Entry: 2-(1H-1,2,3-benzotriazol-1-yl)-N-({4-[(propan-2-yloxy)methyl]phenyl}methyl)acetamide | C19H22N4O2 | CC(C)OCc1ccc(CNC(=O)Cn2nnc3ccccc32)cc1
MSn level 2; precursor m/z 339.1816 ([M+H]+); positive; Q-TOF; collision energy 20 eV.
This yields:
 Product m/z    abundance   Annotation
======================================
    106.0652           16       C7H8N+
    118.0661            8       C8H8N+
    121.0649           10       C8H9O+
    132.0686          100
    163.1138            5     C11H15O+
    223.1236           12
    251.1175            9
    279.1245           40   C16H15N4O+
CCS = 171.5
